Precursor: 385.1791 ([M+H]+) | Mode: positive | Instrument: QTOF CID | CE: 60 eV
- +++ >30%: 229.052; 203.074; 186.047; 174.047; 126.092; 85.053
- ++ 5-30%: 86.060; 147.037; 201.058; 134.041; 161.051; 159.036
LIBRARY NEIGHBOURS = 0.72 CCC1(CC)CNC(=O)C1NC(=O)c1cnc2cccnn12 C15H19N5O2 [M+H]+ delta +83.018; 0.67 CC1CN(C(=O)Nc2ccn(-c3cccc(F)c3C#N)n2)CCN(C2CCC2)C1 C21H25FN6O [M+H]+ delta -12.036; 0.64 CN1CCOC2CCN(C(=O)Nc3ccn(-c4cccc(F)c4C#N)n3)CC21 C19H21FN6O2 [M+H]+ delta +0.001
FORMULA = C19H21FN6O2
FRAGMENTS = 229.052 C11H6FN4O+; 203.074 C10H8FN4+; 201.058 C10H6FN4+; 186.047 C10H5FN3+; 174.047 C9H5FN3+; 161.051 C9H6FN2+; 126.092 C7H12NO+; 86.060 C4H8NO+
GROUPS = tertiary amine, nitrile, urea, benzene ring, piperidine, morpholine, pyrazole
SMILES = CN(C(=O)Nc1ccn(-c2cccc(F)c2C#N)n1)C1CCN2CCOC1C2
